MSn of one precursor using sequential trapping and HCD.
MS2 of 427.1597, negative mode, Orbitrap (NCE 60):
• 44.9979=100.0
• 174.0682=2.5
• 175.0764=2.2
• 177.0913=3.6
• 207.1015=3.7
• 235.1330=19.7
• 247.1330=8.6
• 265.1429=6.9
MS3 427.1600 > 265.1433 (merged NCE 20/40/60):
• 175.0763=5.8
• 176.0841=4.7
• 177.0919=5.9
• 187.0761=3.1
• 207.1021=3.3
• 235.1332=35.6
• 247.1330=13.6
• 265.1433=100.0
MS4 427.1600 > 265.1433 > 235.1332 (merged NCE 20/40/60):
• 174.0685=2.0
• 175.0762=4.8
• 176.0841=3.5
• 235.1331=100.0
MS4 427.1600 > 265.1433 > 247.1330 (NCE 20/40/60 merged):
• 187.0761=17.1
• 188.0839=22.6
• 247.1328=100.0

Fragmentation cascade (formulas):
C20H27O10- -(C5H6O6)-> C15H21O4- -(CH2O)-> C14H19O3-
C20H27O10- -(C5H6O6)-> C15H21O4- -(H2O)-> C15H19O3-
{"adduct": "[M+HCOO]-", "formula": "C19H26O8", "smiles": "CC(=O)OCC12CC(OC(C)=O)C(C)=CC1OC1C(O)C(O)C2(C)C12CO2", "main_genus": "Magnolia"}
